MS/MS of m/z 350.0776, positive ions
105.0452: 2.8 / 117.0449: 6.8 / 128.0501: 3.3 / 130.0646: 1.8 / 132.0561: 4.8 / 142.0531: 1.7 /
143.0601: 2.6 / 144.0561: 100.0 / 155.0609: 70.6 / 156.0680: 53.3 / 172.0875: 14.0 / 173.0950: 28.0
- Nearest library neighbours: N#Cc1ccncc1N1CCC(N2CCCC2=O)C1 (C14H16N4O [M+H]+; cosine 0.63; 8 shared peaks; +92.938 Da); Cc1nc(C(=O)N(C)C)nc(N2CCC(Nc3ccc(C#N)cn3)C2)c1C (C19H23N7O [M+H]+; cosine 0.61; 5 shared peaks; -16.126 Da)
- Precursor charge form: [M+H]+
- Formula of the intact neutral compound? C16H13F2N3O2S
- What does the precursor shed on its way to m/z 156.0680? C6H6F2NO2S
- Structure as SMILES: N#Cc1ccc(NC2CC2)c(NS(=O)(=O)c2c(F)cccc2F)c1
- MS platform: Bruker timsTOF Pro 2
- Which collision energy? stepped 20/40/60 eV
- CCS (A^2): 173.3
